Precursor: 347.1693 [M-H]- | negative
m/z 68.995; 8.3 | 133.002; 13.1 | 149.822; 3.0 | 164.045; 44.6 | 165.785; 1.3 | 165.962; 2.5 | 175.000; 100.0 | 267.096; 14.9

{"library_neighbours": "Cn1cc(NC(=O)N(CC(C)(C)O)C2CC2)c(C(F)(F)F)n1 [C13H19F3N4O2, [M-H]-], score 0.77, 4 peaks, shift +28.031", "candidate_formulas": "C15H23F3N4O2 (-2.1 ppm), C17H26F2O5 (+5.0 ppm), C12H24F4N4O3 (-5.4 ppm), C13H25FN6O2S (+6.3 ppm); 46 CHNOPSFCl formulas within 10 ppm", "formula": "C15H23F3N4O2", "smiles": "C1CCC(CO)(CC(C)C)N1C(=O)Nc1cn(C)nc1C(F)(F)F", "instrument": "Bruker timsTOF Pro 2", "collision_energy": "40 eV", "ccs": "191.6"}
